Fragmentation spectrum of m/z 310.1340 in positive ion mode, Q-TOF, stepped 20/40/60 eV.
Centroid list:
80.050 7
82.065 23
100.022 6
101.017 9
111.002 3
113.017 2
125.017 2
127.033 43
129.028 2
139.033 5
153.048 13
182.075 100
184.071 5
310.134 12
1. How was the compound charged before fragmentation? [M+H]+
2. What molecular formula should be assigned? C13H19N5O2S
3. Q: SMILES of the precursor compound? N1(Cc2nc(CCOC)no2)CCN(c2nccs2)CC1
